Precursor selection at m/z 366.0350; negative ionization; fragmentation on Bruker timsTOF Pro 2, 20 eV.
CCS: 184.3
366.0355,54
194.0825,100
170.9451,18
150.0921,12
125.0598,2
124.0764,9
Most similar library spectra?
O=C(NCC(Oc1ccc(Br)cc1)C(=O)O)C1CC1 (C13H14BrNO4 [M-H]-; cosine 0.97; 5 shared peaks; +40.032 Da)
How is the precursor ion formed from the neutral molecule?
[M-H]-
What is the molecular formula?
C16H18BrNO4
If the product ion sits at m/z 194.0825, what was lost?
C6H5BrO
Compound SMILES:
O=C(NCC(Oc1ccc(Br)cc1)C(=O)O)C1CC=CCC1
Identify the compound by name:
2-(4-bromophenoxy)-3-[(cyclohex-3-en-1-yl)formamido]propanoic acid
